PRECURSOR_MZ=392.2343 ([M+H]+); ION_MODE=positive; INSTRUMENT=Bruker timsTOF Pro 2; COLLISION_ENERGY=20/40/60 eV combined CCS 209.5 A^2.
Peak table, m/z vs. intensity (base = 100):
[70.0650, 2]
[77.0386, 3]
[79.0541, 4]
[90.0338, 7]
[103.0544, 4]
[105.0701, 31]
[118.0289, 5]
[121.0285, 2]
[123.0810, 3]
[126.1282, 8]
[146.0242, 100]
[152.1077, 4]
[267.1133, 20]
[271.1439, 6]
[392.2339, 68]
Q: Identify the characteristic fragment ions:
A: 77.0386 = phenyl
Q: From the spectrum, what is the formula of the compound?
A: C24H29N3O2
Q: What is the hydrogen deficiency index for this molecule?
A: 12
Q: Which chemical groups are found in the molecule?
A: amide, urea, benzene ring
Q: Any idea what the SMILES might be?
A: O=C(NCCc1ccccc1)c1ccc(NC(=O)N2CCCC3(CC2)CC3)cc1
Q: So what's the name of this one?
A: N-{4-[(2-phenylethyl)carbamoyl]phenyl}-6-azaspiro[2.6]nonane-6-carboxamide
